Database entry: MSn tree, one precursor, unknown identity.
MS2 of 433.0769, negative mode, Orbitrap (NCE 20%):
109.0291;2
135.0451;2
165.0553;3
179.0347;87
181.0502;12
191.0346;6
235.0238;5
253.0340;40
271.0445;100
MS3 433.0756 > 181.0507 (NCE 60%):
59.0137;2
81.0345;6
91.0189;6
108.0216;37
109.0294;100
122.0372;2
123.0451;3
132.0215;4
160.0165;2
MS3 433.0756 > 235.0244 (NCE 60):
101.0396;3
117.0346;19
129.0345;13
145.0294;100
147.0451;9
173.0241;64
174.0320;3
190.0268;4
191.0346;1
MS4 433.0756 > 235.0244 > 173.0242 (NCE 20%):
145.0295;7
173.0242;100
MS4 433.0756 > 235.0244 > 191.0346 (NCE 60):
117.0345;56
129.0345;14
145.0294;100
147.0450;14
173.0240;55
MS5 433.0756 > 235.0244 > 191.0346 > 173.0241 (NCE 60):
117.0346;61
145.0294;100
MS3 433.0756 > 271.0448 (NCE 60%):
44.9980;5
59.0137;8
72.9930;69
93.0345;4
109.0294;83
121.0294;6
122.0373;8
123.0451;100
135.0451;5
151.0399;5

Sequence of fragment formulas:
C20H17O11- -(C11H8O7)-> C9H9O4-
C20H17O11- -(C9H10O5)-> C11H7O6- -(CH2O3)-> C10H5O3-
C20H17O11- -(C9H10O5)-> C11H7O6- -(CO2)-> C10H7O4- -(H2O)-> C10H5O3-
C20H17O11- -(C9H6O3)-> C11H11O8-
Adduct	[M-H]-
Formula	C20H18O11
Smiles	C(=Cc1ccc(O)c(O)c1)C(=O)OC(C(=O)O)C(O)(Cc1ccc(O)c(O)c1)C(=O)O
Name	Fukinolic acid
Main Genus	Actaea
